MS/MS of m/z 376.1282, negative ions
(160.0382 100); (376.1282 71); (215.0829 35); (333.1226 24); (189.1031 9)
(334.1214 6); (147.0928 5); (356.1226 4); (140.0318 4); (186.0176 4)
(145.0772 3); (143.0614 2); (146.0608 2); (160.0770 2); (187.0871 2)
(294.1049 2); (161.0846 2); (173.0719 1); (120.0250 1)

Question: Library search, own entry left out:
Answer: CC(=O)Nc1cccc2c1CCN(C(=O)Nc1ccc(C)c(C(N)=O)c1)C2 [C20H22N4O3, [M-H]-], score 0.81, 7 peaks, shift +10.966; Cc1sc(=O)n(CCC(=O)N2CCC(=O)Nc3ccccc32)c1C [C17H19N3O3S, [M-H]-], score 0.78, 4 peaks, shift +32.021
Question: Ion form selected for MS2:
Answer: [M-H]-
Question: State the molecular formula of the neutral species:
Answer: C19H18F3N3O2
Question: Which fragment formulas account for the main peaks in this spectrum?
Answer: 215.0829 C12H11N2O2-; 189.1031 C11H13N2O-; 160.0382 C7H5F3N-
Question: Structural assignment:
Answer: CC(=O)Nc1cccc2c1CCN(C(=O)Nc1ccc(C(F)(F)F)cc1)C2
Question: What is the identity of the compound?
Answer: 5-acetamido-N-[4-(trifluoromethyl)phenyl]-1,2,3,4-tetrahydroisoquinoline-2-carboxamide
Question: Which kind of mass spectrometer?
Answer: Bruker timsTOF Pro 2
Question: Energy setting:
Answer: 20/40/60 eV combined
Question: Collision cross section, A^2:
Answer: 193.2
